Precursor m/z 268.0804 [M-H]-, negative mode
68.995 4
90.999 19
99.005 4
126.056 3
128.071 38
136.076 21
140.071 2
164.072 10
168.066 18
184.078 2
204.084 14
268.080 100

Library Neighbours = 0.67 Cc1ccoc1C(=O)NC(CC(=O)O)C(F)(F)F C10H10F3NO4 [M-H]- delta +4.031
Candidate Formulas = C10H14F3NO4 (+0.7 ppm), C6H13F2N7OS (+2.4 ppm), C10H18Cl2FN3 (+5.6 ppm), C11H15F4NS (+5.7 ppm); 22 CHNOPSFCl formulas within 10 ppm
Formula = C10H14F3NO4
Smiles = O=C(O)C1CCCCN1C(=O)COCC(F)(F)F
Instrument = Bruker timsTOF Pro 2
Collision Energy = 20/40/60 eV combined
Ccs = 164.6
